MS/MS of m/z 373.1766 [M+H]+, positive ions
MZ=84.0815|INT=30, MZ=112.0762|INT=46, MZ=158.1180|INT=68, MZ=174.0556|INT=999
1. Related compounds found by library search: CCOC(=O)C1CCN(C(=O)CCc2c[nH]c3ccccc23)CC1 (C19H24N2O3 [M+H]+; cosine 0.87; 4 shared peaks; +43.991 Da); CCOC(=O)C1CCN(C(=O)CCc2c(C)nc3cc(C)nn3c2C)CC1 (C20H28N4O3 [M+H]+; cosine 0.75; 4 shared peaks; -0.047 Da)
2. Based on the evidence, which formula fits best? C20H24N2O5
3. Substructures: ester, amide, imide, benzene ring, piperidine
4. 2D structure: CCOC(=O)C1CCCN(C(=O)CCN2C(=O)c3ccc(C)cc3C2=O)C1
5. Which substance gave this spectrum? ethyl 1-[3-(5-methyl-1,3-dioxo-2,3-dihydro-1H-isoindol-2-yl)propanoyl]piperidine-3-carboxylate
6. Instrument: Bruker timsTOF Pro 2
7. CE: 40 eV
8. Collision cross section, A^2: 190.1
